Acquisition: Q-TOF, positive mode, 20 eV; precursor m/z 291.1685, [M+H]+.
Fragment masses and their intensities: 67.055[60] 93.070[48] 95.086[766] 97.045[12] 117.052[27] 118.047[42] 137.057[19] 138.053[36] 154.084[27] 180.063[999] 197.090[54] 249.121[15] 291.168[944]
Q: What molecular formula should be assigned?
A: C14H21F3N2O
Q: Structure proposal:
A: O=C(NC(C1CC1)C1CC1)N1CCC(C(F)(F)F)CC1
